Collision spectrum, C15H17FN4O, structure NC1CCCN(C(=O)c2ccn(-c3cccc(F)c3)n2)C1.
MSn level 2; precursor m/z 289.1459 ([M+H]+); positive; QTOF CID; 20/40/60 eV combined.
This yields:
84.082 (15, C5H10N+), 95.030 (2, C6H4F+), 107.030 (7), 114.035 (3), 134.041 (21), 141.045 (4), 160.044 (12, C9H5FN2+), 189.047 (100, C10H6FN2O+), 218.073 (3, C11H9FN3O+), 272.120 (29, C15H15FN3O+), 289.147 (27, C15H18FN4O+)
